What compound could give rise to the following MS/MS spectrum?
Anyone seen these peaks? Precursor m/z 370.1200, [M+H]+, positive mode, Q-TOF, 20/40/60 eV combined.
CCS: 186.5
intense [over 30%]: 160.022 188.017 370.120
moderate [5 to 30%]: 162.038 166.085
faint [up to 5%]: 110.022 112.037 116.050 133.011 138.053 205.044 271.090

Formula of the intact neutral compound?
C17H18F3N3OS
Elucidated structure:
O=C(NC1CCN(CC(F)(F)F)CC1)c1cnc(-c2ccccc2)s1
